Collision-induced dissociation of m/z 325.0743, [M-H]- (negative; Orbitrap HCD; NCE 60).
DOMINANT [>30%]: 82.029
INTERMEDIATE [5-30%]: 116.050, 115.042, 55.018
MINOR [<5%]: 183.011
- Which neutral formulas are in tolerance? C16H11FN4O3 (+0.2 ppm), C18H15ClN2O2 (-1.9 ppm), C9H17ClFN6O2P (-2.3 ppm), C14H16FN2O4P (-4.9 ppm); 40 CHNOPSFCl formulas within 5 ppm
- What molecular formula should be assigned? C18H15ClN2O2
- Number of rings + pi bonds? 12
- Structure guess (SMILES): Cc1onc(-c2ccccc2)c1C(=O)NCc1ccc(Cl)cc1
